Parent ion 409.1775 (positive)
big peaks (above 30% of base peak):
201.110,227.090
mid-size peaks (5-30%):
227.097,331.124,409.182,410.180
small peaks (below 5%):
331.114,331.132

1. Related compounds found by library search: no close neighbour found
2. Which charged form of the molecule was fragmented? [M+Na]+
3. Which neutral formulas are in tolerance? C19H26N6OS (-1.6 ppm), C14H21F3N10 (-5.2 ppm), C14H24ClFN10 (+6.4 ppm), C14H23F5N6O (+7.6 ppm), C22H30N2S2 (+8.4 ppm); 84 CHNOPSFCl formulas within 10 ppm
4. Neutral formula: C19H26N6OS
5. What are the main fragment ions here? 227.090 C10H12N4NaO+, 201.110 C9H14N4Na+
6. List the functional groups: urea; piperidine; thiazole
7. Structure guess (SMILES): CCC1CCc2nc(NC(=O)NC3CCN(c4cccnn4)CC3)sc2C1
8. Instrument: Bruker timsTOF Pro 2
9. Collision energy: 20 eV
10. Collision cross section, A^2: 206.1
